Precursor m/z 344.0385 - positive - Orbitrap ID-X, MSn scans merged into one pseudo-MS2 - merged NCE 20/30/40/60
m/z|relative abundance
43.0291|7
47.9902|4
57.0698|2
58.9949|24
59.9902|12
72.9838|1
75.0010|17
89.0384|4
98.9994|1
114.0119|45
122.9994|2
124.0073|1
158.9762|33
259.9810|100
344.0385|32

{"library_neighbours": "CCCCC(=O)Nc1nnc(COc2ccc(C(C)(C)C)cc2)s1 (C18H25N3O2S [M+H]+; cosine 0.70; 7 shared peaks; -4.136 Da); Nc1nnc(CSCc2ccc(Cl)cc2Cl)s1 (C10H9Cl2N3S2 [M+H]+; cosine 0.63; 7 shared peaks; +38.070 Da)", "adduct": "[M+H]+", "neutral_mass": "343.0313", "formula": "C14H15Cl2N3OS", "precursor_ion": "C14H16Cl2N3OS+", "rdbe": "8", "smiles": "CCCCC(=O)Nc1nnc(Cc2ccc(Cl)cc2Cl)s1"}
